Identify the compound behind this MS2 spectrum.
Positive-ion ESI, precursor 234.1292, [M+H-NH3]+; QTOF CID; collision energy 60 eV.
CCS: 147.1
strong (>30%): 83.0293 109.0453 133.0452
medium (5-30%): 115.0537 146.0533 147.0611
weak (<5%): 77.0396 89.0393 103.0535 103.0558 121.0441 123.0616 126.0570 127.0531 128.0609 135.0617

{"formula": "C14H19FN2O", "smiles": "NCCC(=O)N1CCCC1Cc1cccc(F)c1", "name": "3-amino-1-{2-[(3-fluorophenyl)methyl]pyrrolidin-1-yl}propan-1-one"}
